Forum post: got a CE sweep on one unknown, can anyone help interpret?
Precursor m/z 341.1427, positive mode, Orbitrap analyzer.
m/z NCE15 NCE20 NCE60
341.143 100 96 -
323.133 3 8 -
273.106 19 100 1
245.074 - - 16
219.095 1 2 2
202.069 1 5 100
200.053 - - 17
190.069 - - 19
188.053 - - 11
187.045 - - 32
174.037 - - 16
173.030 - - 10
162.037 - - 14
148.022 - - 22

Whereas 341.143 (C18H21N4OS+) is the most intense fragment under gentle conditions, 202.069 (C12H12NS+) prevails under harsh ones.
{"adduct": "[M+H]+", "fragments": "273.106 C15H17N2OS+; 245.074 C13H13N2OS+; 202.069 C12H12NS+; 200.053 C12H10NS+; 190.069 C11H12NS+; 188.053 C11H10NS+; 187.045 C11H9NS+; 174.037 C10H8NS+", "formula": "C18H20N4OS", "smiles": "c1(C2CCCN(C(=O)CCn3ccnc3)C2)nc2ccccc2s1", "name": "1-[3-(1,3-benzothiazol-2-yl)piperidin-1-yl]-3-(1H-imidazol-1-yl)propan-1-one"}
